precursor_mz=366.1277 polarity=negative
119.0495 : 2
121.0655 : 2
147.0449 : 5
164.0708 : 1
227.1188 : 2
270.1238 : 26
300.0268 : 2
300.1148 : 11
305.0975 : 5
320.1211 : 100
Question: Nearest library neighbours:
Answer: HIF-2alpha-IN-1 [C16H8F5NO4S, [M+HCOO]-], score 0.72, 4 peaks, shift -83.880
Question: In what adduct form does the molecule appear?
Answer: [M+HCOO]-
Question: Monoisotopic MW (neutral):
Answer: 321.1289
Question: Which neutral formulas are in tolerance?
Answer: C19H19N3S (-1.5 ppm), C16H17F2N3O2 (+1.9 ppm), C21H20ClN (+3.3 ppm), C15H22ClF2NO2 (-3.8 ppm), C10H20ClN7O3 (-6.6 ppm); 41 CHNOPSFCl formulas within 10 ppm
Question: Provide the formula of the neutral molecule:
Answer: C16H17F2N3O2
Question: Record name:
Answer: 3-[3-(difluoromethoxy)phenyl]-N-[1-(pyrazin-2-yl)ethyl]propanamide
Question: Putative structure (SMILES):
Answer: CC(NC(=O)CCc1cccc(OC(F)F)c1)c1cnccn1
Question: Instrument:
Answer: Bruker timsTOF Pro 2
Question: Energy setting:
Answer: stepped 20/40/60 eV
Question: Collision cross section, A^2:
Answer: 191.2
